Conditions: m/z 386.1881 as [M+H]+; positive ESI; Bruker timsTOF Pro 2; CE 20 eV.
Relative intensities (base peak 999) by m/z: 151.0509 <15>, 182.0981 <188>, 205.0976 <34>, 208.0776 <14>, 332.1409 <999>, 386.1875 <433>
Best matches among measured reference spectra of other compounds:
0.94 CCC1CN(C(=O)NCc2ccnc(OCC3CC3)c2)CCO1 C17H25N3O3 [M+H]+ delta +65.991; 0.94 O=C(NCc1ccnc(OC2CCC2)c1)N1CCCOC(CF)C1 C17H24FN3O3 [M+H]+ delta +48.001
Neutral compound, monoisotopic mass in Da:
385.1802
Proposed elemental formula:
C21H24FN3O3
SMILES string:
O=C(NCc1ccnc(OCC2CC2)c1)N1CCOC(c2ccccc2F)C1
